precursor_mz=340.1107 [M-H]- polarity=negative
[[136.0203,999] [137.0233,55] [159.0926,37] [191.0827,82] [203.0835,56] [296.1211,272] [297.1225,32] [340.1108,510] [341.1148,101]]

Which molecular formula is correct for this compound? C18H16FN3O3
Compound: 6-[4-(4-cyano-2-fluorophenoxy)piperidin-1-yl]pyridine-3-carboxylic acid
Inferred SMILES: N#Cc1ccc(OC2CCN(c3ccc(C(=O)O)cn3)CC2)c(F)c1
Instrument: Bruker timsTOF Pro 2
Collision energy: 20 eV
Collision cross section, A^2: 196.5
